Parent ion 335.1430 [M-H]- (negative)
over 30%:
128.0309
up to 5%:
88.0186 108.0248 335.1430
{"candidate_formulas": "C20H20F4 (+0.5 ppm), C15H18F2N6O (-2.2 ppm), C25H20O (-3.4 ppm), C9H23ClF2N6O3 (+4.3 ppm); 25 CHNOPSFCl formulas within 5 ppm", "formula": "C15H18F2N6O", "groups": "urea, benzene ring, pyrimidine, aryl fluoride", "smiles": "CN(C)c1ncc(NC(=O)Nc2cc(F)cc(F)c2)c(N(C)C)n1", "instrument": "Orbitrap ID-X", "collision_energy": "merged NCE 15/20/60"}
